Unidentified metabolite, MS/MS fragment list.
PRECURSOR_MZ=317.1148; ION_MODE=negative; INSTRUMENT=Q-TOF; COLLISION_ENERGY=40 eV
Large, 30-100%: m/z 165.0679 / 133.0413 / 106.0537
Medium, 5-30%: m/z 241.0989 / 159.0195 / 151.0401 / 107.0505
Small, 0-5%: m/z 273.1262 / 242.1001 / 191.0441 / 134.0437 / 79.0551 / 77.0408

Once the [M-H]- adduct is accounted for, M = 317.1148 + 1.0073 = 318.1221 Da.
57 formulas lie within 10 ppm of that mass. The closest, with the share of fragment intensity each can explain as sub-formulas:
C16H18N2O5 +1.6 ppm, 99%
C11H19ClN6O3 +4.3 ppm, 100%
C10H19N6O4P +4.8 ppm, 100%
C14H15FN6O2 -6.2 ppm, 100%
Candidate C16H18N2O5 preferred (+1.6 ppm, RDBE 9); candidates such as C11H19ClN6O3 achieve the same coverage only with more heteroatom kinds.
Subformula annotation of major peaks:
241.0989 C14H13N2O2-, loss of C2H4O3
165.0679 C8H9N2O2-, loss of C8H8O3
159.0195 C8H3N2O2-, loss of C8H14O3
151.0401 C8H7O3-, loss of C8H10N2O2
133.0413 C7H5N2O-, loss of C9H12O4
107.0505 C7H7O-, loss of C9H10N2O4
106.0537 C6H6N2-, loss of C10H11O5
Confirmed: COC(=O)Nc1cccc(NC(=O)C2CC=CCC2C(=O)O)c1 (C16H18N2O5).
